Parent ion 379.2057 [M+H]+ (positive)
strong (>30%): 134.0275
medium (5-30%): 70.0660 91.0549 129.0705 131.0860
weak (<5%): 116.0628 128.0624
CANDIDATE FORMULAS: C20H30N2O3S (+1.9 ppm), C11H27N10O3P (-5.5 ppm), C17H31F5OS (-8.3 ppm); 59 CHNOPSFCl formulas within 10 ppm
FORMULA: C20H30N2O3S
FRAGMENTS: 134.0275 C4H8NO2S+; 131.0860 C10H11+; 129.0705 C10H9+; 91.0549 C7H7+; 70.0660 C4H8N+
DIAGNOSTIC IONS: 91.0549 = benzyl/tropylium; 70.0660 = pyrrolinium (proline/pyrrolidine immonium)
SMILES: CC(C)(C)c1ccc(C2CCCN2C(=O)CCN2CCCS2(=O)=O)cc1
INSTRUMENT: Bruker timsTOF Pro 2
COLLISION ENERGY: 60 eV
CCS: 192.2
